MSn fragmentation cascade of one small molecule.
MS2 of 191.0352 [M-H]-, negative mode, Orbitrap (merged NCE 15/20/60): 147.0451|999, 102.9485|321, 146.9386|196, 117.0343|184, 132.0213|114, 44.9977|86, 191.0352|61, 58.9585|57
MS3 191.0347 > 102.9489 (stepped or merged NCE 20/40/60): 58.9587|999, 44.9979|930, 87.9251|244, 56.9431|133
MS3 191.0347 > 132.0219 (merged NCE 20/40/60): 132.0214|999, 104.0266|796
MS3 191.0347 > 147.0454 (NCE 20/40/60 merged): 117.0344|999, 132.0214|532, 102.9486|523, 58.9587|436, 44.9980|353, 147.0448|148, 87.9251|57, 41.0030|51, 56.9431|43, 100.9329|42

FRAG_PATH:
C10H7O4- -(C2H3O2)-> C8H4O2-
C10H7O4- -(CO2)-> C9H7O2-
FORMULA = C10H8O4
SMILES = COc1c(C(=O)O)oc2ccccc12
